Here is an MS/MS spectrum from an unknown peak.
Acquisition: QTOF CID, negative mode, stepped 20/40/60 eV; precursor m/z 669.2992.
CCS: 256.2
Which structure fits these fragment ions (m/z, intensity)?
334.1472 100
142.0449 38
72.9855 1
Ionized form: [2M-H]-
Molecular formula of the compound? C14H21N7OS
SMILES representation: CCCc1nnc(NC(=O)NCc2nnc3n2CCCCC3)s1
